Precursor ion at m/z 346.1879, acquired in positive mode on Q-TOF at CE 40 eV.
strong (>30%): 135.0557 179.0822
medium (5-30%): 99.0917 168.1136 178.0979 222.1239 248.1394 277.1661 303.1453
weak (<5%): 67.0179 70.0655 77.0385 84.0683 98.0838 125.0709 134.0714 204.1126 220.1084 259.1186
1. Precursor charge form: [M+H]+
2. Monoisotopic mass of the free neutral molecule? 345.1801
3. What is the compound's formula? C17H23N5O3
4. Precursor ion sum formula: C17H24N5O3+
5. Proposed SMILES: CC1Cc2c(C(=O)N3CCN(Cc4ccon4)CC3)n[nH]c2C(C)O1
